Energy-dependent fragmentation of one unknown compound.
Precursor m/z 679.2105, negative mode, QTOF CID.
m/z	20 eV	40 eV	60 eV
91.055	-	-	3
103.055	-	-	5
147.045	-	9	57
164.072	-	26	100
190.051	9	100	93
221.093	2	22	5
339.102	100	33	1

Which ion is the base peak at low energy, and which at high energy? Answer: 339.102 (C15H19N2O5S-) and 164.072 (C9H10NO2-), respectively.
{"adduct": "[2M-H]-", "fragments": "339.102 C15H19N2O5S-, 221.093 C11H13N2O3-, 190.051 C10H8NO3-, 164.072 C9H10NO2-, 147.045 C9H7O2-", "formula": "C15H20N2O5S", "smiles": "CN(C(=O)NC(Cc1ccccc1)C(=O)O)C1CCS(=O)(=O)C1"}
